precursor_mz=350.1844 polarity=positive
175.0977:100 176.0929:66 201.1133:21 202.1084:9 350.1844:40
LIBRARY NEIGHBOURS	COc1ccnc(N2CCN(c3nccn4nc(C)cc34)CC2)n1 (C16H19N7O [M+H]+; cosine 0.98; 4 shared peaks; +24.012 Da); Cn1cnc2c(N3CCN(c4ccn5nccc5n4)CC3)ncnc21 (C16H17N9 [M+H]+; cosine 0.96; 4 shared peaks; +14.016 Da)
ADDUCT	[M+H]+
CANDIDATE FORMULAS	C15H28ClN3O4 (+0.8 ppm), C19H22F3N3 (+1.5 ppm), C17H19N9 (+2.2 ppm), C9H20F5N9 (+2.7 ppm), C16H24ClN7 (-3.0 ppm); 17 CHNOPSFCl formulas within 5 ppm
FORMULA	C17H19N9
FRAGMENTS	202.1084 C10H12N5+; 201.1133 C11H13N4+; 176.0929 C8H10N5+; 175.0977 C9H11N4+
SMILES	Cc1cc2c(N3CCN(c4ncnc5c4ncn5C)CC3)nccn2n1
NAME	9-methyl-6-(4-{2-methylpyrazolo[1,5-a]pyrazin-4-yl}piperazin-1-yl)-9H-purine
INSTRUMENT	Orbitrap ID-X
COLLISION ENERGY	30% (normalized)
